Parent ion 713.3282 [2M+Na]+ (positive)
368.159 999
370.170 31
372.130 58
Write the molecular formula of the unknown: C18H23N3O4. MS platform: Bruker timsTOF Pro 2. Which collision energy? 20 eV. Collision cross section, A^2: 259.1.
